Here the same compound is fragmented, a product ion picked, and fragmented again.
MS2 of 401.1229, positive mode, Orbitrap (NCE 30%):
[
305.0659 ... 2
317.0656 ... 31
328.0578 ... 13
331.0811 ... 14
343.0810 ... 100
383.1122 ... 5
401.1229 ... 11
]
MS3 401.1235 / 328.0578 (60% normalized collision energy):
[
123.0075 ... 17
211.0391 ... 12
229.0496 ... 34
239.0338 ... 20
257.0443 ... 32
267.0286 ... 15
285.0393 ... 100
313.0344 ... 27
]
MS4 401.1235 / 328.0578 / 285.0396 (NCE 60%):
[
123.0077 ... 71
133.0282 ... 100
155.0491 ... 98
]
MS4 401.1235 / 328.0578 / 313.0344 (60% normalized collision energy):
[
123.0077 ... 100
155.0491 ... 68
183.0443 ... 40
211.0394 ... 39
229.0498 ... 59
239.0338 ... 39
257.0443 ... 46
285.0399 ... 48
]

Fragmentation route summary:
C21H21O8+, minus C4H9O gives C17H12O7+, minus C2H3O gives C15H9O6+
C21H21O8+, minus C4H9O gives C17H12O7+, minus CH3 gives C16H9O7+
{"adduct": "[M+H]+", "formula": "C21H20O8", "smiles": "COc1c2c(c(O)c3c(=O)c4c(OC)c(O)ccc4oc13)C1CCCC(C)(O2)O1"}
